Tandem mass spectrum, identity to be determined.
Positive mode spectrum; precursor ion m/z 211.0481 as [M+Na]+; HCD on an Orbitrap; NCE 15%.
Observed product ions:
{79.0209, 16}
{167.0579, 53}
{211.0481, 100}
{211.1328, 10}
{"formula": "C10H8N2O2", "smiles": "O=C(O)c1cnc(-c2ccccc2)[nH]1"}
